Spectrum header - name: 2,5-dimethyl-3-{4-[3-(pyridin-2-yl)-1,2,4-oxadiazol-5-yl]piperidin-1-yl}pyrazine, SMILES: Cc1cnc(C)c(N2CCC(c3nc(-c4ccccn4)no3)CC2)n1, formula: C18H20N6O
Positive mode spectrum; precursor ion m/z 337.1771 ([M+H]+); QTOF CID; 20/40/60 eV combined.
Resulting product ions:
strong (>30%): 337.178 [C18H21N6O+] 136.087 [C7H10N3+]
medium (5-30%): 188.118 [C11H14N3+] 107.061 [C6H7N2+] 80.049 [C5H6N+] 105.045 [C6H5N2+] 98.060 218.129 [C12H16N3O+] 162.103 [C9H12N3+] 190.134 [C11H16N3+]
weak (<5%): 109.076 [C6H9N2+] 123.079 120.056 [C6H6N3+] 78.034 [C5H4N+] 82.065 [C5H8N+] 226.108 [C12H12N5+] 160.087 [C9H10N3+] 134.071 [C7H8N3+] 124.087 [C6H10N3+]
CCS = 172.5
